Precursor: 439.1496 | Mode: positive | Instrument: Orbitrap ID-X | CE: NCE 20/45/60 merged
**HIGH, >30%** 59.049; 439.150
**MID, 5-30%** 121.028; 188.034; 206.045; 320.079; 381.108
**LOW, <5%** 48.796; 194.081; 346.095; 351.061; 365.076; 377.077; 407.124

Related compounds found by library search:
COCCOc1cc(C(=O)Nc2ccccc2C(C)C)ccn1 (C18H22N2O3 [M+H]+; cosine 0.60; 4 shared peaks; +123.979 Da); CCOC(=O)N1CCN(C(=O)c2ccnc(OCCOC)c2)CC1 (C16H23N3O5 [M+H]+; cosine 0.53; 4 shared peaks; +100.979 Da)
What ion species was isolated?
[M+H]+
Formula:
C23H22N2O7
Main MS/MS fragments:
381.108 C20H17N2O6+, 121.028 C7H5O2+, 59.049 C3H7O+
SMILES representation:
COCCn1c(-c2cc(OC)c(OC)c(OC)c2)nc2oc3ccccc3c(=O)c2c1=O
